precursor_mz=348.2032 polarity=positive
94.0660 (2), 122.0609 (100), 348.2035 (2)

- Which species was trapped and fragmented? [M+H]+
- Which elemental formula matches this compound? C17H25N5O3
- What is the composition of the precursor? C17H26N5O3+
- Best-matching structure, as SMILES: Cc1c(C(=O)NCC2CC(c3nn(C)c(=O)n3C)CC2O)ccn1C
- Instrument: Bruker timsTOF Pro 2
- Collision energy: 20/40/60 eV combined
- CCS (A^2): 192.3
